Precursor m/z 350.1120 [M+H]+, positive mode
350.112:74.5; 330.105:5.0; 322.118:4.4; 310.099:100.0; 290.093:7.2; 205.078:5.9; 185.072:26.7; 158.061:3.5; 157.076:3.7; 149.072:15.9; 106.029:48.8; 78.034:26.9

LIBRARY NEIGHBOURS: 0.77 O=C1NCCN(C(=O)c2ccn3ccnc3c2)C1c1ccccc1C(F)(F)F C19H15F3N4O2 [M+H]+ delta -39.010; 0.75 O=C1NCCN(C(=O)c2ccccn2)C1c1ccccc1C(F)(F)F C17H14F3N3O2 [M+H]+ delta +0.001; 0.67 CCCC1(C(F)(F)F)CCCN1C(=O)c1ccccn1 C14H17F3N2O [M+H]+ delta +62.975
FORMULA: C17H14F3N3O2
FRAGMENTS: 330.105 C17H14F2N3O2+, 322.118 C16H15F3N3O+, 310.099 C17H13FN3O2+, 290.093 C17H12N3O2+, 157.076 C10H9N2+, 149.072 C8H9N2O+, 106.029 C6H4NO+, 78.034 C5H4N+
SMILES: O=C1NCCN(C(=O)c2cccnc2)C1c1ccccc1C(F)(F)F
INSTRUMENT: Bruker timsTOF Pro 2
COLLISION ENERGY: 20/40/60 eV combined
CCS: 173.9
